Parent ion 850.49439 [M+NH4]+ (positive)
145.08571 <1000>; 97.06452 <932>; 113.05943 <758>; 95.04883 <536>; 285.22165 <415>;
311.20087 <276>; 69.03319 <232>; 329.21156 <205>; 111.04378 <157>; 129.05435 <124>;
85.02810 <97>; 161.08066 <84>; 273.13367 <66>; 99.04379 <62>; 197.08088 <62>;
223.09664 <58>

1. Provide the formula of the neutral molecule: C45H68O14
2. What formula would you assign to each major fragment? 285.22165 C20H29O+, 145.08571 C7H13O3+, 113.05943 C6H9O2+, 97.06452 C6H9O+, 95.04883 C6H7O+
3. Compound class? Steroids and steroid derivatives / Steroid esters
4. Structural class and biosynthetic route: Terpenoids / Steroids / Pregnane steroids
5. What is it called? Marsdenoside B
6. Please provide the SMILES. CC=C(C)C(=O)OC1C2C3(C)CCC(OC4CC(OC)C(OC5OC(C)C(O)C(OC)C5O)C(C)O4)CC3CCC23OC32CCC(C(C)=O)C2(C)C1OC(=O)C(C)=CC
7. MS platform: Orbitrap ID-X
8. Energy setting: NCE 20
